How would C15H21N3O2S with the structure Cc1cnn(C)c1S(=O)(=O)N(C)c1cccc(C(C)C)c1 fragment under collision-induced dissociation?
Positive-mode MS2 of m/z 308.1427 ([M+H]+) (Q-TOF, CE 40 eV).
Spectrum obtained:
244.182(45)
229.158(62)
228.151(50)
214.135(52)
202.135(57)
187.114(42)
161.039(265)
148.113(999) = C10H14N+
134.097(150) = C9H12N+
133.090(347) = C9H11N+
132.082(198) = C9H10N+
121.089(51)
106.066(177) = C7H8N+
97.077(437) = C5H9N2+
96.069(43) = C5H8N2+
91.055(62) = C7H7+
